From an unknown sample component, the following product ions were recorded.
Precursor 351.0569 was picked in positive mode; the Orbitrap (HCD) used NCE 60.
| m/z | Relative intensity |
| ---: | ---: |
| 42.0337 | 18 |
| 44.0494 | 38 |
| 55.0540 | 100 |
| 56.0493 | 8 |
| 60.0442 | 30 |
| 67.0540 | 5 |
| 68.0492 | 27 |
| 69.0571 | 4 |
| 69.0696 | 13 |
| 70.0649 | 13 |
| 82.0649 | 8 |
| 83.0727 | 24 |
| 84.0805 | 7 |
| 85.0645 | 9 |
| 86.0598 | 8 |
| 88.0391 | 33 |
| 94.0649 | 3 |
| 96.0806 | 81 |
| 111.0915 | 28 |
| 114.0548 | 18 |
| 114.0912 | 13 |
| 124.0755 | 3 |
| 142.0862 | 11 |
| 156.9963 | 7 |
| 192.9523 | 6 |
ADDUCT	[M+H]+
FORMULA	C13H16ClFN2O4S
SMILES	O=C(O)CN1CCC(NS(=O)(=O)c2cc(F)cc(Cl)c2)CC1
